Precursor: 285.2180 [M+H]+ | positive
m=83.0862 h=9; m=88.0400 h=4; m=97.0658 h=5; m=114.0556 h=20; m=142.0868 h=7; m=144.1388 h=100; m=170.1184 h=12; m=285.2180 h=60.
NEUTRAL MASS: 284.2100
FORMULA: C15H28N2O3
RDBE: 3
NAME: 3-(2-methylpropyl)-N-[2-(oxolan-2-yl)ethyl]morpholine-4-carboxamide
SMILES: CC(C)CC1COCCN1C(=O)NCCC1CCCO1
INSTRUMENT: Bruker timsTOF Pro 2
COLLISION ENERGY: 20 eV
CCS: 168.1
